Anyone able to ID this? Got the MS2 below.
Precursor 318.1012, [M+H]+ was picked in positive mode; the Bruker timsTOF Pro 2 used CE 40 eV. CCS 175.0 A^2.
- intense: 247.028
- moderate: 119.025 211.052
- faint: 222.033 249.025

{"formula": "C16H16ClN3O2", "groups": "urea, benzene ring, pyridine, pyrrolidine, aryl chloride", "smiles": "O=C(Nc1ccnc(Oc2ccccc2Cl)c1)N1CCCC1"}
